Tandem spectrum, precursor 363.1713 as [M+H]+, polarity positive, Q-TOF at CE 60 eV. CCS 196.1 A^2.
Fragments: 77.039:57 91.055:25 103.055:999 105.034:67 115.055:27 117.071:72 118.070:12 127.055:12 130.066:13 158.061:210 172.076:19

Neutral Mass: 362.1630
Precursor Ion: C22H23N2O3+
Fragments: 158.061 C10H8NO+; 117.071 C9H9+; 105.034 C7H5O+; 103.055 C8H7+; 77.039 C6H5+
Diagnostic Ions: 91.055 = benzyl/tropylium, 77.039 = phenyl
Formula: C22H22N2O3
Rdbe: 13
Groups: amide; benzene ring; morpholine
Smiles: O=C(CCc1ncc(-c2ccccc2)o1)N1CCOC(c2ccccc2)C1
